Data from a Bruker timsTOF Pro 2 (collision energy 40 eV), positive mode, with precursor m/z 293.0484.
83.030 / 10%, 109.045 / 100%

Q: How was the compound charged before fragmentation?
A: [M+H]+
Q: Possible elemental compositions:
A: C6H14ClFN4O4S (+1.0 ppm), C10H8F4N4S (+1.9 ppm), C11H11ClF2N2O3 (-5.1 ppm); 63 CHNOPSFCl formulas within 10 ppm
Q: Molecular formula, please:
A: C10H8F4N4S
Q: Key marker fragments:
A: 109.045 = fluorobenzyl
Q: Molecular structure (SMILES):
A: Fc1cccc(CSc2nnnn2CC(F)(F)F)c1
